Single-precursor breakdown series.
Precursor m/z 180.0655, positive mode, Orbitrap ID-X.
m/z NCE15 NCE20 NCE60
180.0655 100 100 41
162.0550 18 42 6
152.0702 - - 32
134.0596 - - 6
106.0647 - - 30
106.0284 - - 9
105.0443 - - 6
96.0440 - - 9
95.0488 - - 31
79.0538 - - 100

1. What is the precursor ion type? [M+H]+
2. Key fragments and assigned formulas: 162.0550 C9H8NO2+, 152.0702 C8H10NO2+, 106.0647 C7H8N+
3. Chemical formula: C9H9NO3
4. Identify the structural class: Pyridines and derivatives
5. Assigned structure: O=C(O)c1cc2c([nH]c1=O)CCC2
